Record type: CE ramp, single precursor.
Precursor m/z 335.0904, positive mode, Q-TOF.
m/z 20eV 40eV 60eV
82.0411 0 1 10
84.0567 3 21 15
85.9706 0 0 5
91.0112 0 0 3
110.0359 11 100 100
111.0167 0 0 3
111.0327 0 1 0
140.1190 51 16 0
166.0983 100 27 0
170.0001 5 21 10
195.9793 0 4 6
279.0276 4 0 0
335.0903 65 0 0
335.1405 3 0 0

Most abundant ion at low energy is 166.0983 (C8H12N3O+); at high energy it is 110.0359 (C4H4N3O+).
Q: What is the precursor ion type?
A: [M+H]+
Q: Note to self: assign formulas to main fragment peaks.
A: 170.0001 C3H3F3N3S+, 166.0983 C8H12N3O+, 140.1190 C7H14N3+, 110.0359 C4H4N3O+, 84.0567 C3H6N3+
Q: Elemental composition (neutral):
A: C11H13F3N6OS
Q: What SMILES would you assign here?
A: CC(C)Cn1cc(NC(=O)Nc2nnc(C(F)(F)F)s2)cn1
